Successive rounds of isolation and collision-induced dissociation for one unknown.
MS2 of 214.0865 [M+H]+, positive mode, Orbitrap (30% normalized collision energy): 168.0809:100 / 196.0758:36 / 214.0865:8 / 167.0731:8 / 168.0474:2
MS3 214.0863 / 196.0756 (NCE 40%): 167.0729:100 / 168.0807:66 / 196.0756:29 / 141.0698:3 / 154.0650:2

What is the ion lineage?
C13H12NO2+, minus H2O gives C13H10NO+
1. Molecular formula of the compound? C13H11NO2
2. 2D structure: O=C(O)C1(c2nccc3ccccc23)CC1
